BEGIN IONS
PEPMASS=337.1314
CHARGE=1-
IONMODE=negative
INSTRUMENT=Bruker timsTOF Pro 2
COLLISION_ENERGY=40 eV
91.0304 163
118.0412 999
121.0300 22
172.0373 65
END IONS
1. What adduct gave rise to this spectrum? [M-H]-
2. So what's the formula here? C18H18N4O3
3. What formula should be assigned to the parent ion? C18H17N4O3-
4. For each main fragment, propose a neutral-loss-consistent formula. 118.0412 C6H4N3-
5. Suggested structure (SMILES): CC(C)C(NC(=O)c1ccc2c(c1)OCO2)c1nnc2ccccn12
